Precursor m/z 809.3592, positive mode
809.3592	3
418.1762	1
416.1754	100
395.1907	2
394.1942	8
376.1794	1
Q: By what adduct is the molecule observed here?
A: [2M+Na]+
Q: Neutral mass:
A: 393.1853
Q: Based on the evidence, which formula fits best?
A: C23H24FN3O2
Q: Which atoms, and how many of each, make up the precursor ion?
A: C46H48F2N6NaO4+
Q: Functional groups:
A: amide, alcohol, benzene ring, piperidine, pyrazole, aryl fluoride
Q: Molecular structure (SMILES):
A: Cc1cc(C(=O)N2CCC(c3ccccc3)C(CO)C2)nn1-c1ccc(F)cc1
Q: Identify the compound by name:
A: [(3R,4R)-1-[1-(4-fluorophenyl)-5-methyl-1H-pyrazole-3-carbonyl]-4-phenylpiperidin-3-yl]methanol
Q: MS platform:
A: Bruker timsTOF Pro 2
Q: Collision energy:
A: stepped 20/40/60 eV
Q: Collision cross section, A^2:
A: 264.5
